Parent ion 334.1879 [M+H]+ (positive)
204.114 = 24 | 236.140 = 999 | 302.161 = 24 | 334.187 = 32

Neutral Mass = 333.1801
Formula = C16H23N5O3
Fragments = 236.140 C12H18N3O2+
Name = 4-(3-cyclopropyl-1,2,4-oxadiazol-5-yl)-1-[(3-ethyl-1,2,4-oxadiazol-5-yl)methyl]-4-methoxypiperidine
Smiles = CCc1noc(CN2CCC(OC)(c3nc(C4CC4)no3)CC2)n1
Instrument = Bruker timsTOF Pro 2
Collision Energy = 20 eV
Ccs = 186.2
